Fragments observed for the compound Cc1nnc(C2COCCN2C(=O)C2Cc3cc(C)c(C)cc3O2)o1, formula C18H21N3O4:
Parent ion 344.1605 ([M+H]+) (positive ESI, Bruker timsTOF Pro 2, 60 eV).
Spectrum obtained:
over 30% at m/z 86.060 / 119.086.
5 to 30% at m/z 85.040 / 91.055 / 103.055 / 104.063 / 117.071 / 147.081.
up to 5% at m/z 77.039 / 115.055 / 132.058.
CCS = 177.8
